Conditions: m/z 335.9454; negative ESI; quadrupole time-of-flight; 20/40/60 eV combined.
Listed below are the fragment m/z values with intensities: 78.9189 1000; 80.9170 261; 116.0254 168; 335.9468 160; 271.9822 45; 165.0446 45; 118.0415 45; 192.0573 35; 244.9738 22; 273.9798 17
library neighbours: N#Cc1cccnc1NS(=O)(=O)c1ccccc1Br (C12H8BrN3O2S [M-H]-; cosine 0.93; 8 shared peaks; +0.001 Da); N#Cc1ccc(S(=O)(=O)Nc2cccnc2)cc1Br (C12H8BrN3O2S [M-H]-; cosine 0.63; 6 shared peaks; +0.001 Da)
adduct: [M-H]-
neutral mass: 336.9521
formula: C12H8BrN3O2S
fragments: 118.0415 C6H4N3-, 116.0254 C6H2N3-, 78.9189 Br-
diagnostic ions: 78.9189 = bromide
name: 2-bromo-N-(4-cyanopyridin-2-yl)benzene-1-sulfonamide
smiles: N#Cc1ccnc(NS(=O)(=O)c2ccccc2Br)c1
